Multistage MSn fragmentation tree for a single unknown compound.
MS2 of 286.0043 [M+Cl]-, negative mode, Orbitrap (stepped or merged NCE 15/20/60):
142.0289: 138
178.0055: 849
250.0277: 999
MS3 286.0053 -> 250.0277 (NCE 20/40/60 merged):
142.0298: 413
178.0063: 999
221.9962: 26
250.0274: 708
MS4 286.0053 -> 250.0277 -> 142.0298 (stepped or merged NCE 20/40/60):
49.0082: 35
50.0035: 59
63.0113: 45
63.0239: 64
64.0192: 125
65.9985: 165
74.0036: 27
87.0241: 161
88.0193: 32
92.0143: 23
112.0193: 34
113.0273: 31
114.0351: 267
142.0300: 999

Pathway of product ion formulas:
C12H10Cl2NO3- -(ClH)-> C12H9ClNO3- -(C3H5ClO2)-> C9H4NO-
1. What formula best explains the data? C12H10ClNO3
2. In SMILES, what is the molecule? CCOC(=O)c1[nH]c2ccc(Cl)cc2c1C=O
